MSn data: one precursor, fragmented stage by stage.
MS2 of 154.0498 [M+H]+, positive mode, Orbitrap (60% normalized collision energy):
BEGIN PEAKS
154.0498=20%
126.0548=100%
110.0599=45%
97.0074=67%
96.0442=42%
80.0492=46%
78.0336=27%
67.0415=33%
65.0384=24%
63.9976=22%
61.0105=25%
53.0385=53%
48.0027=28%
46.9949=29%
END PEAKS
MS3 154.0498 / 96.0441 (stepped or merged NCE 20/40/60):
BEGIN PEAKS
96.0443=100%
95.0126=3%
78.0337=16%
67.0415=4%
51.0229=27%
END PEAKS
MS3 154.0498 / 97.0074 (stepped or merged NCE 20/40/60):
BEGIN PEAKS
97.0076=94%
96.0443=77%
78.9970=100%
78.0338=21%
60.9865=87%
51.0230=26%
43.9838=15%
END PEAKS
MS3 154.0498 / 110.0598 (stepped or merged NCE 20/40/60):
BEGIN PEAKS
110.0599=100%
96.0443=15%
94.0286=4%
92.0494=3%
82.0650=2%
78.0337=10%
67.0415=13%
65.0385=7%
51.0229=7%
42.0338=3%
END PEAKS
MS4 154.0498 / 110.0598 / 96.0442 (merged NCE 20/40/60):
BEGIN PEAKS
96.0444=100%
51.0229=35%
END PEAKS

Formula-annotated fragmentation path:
C7H8NO3+, minus C2H2O2 gives C5H6NO+
C7H8NO3+, minus CO2 gives C6H8NO+, minus CH2 gives C5H6NO+
Formula: C7H7NO3. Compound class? Organoheterocyclic compounds > Pyridines and derivatives > Pyridinecarboxylic acids and derivatives. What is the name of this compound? 1-methyl-6-oxo-1,6-dihydropyridine-3-carboxylic acid. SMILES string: Cn1cc(C(=O)O)ccc1=O.
